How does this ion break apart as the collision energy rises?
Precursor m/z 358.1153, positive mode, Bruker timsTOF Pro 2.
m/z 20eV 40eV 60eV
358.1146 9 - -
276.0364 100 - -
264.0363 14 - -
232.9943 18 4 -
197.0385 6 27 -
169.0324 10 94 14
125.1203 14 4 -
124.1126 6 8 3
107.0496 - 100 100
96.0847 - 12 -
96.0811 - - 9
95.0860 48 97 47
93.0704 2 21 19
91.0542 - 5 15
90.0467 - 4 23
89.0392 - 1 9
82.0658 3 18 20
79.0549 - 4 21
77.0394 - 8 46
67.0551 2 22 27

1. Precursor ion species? [M+H]+
2. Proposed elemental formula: C16H23NO4S2
3. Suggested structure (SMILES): Cc1ccc(S(C)(=O)=O)cc1S(=O)(=O)N(C)CC1CC=CCC1
